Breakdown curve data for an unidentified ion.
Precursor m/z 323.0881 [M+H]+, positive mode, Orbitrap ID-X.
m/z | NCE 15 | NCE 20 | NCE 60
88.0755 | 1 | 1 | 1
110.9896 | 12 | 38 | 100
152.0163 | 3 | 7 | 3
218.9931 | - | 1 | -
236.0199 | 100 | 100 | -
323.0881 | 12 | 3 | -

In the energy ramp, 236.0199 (C11H10NOS2+) starts as the base peak and 110.9896 (C5H3OS+) ends as it.
Neutral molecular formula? C15H18N2O2S2
SMILES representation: O=C(NCC(c1cccs1)N1CCOCC1)c1cccs1
